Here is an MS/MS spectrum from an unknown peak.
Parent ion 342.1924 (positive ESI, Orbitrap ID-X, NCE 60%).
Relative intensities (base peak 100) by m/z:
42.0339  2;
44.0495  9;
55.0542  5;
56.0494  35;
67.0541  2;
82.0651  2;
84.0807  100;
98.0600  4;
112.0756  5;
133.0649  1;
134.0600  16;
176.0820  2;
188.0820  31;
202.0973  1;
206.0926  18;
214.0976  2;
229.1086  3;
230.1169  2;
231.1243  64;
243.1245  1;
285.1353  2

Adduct [M+H]+ -> M = 342.1924 - 1.0073 = 341.1851 Da
Entry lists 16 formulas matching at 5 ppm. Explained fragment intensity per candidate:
C18H23N5O2 -0.2 ppm, 100%
C9H25FN9O2P -0.5 ppm, 94%
C10H25ClFN9O -1.0 ppm, 93%
C13H24ClN9 +2.4 ppm, 90%
Fragment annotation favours C18H23N5O2, with a -0.2 ppm error and RDBE of 10.
Which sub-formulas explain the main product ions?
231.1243 C12H15N4O+, loss of C6H9NO
188.0820 C10H10N3O+, loss of C8H14N2O
134.0600 C8H8NO+, loss of C10H16N4O
112.0756 C6H10NO+, loss of C12H14N4O
98.0600 C5H8NO+, loss of C13H16N4O
84.0807 C5H10N+, loss of C13H14N4O2; tetrahydropyridinium (piperidine type)
56.0494 C3H6N+, loss of C15H18N4O2
55.0542 C4H7+, loss of C14H17N5O2
44.0495 C2H6N+, loss of C16H18N4O2
Cleavage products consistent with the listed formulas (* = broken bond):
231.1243 *N1CCn2c(nnc2-c2ccc(OC)cc2)C1
112.0756 *C(=O)C1CCCNC1
84.0807 *C1CCCNC1
The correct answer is 3-[3-(4-METHOXYPHENYL)-5H,6H,7H,8H-[1,2,4]TRIAZOLO[4,3-A]PYRAZINE-7-CARBONYL]PIPERIDINE, C18H23N5O2, SMILES COc1ccc(-c2nnc3n2CCN(C(=O)C2CCCNC2)C3)cc1.
Exact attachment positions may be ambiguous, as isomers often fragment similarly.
